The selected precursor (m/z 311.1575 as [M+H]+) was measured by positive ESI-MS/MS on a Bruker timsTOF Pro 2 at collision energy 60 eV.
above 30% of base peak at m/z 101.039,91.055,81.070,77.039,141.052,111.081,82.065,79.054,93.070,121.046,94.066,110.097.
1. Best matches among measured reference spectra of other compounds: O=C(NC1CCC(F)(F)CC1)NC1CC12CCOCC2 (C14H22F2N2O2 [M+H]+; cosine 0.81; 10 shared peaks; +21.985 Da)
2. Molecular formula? C16H20F2N2O2
3. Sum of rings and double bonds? 7
4. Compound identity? 1-[2-(2,3-difluorophenyl)ethyl]-3-{6-oxaspiro[2.5]octan-1-yl}urea
5. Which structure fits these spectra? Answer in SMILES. O=C(NCCc1cccc(F)c1F)NC1CC12CCOCC2
